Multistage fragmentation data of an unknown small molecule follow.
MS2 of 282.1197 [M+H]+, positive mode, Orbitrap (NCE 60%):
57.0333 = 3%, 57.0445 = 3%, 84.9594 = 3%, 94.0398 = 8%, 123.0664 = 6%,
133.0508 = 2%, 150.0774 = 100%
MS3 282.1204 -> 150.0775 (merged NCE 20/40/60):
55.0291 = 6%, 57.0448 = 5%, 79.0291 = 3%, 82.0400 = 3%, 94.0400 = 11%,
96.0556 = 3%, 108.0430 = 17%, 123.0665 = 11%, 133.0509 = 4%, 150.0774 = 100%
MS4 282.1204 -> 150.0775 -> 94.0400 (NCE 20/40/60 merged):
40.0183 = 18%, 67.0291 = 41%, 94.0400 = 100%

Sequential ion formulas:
C11H16N5O4+ -(C5H8O4)-> C6H8N5+ -(C2H4N2)-> C4H4N3+
formula	C11H15N5O4
name	N6-Methyladenosine
smiles	CNc1ncnc2c1ncn2C1OC(CO)C(O)C1O
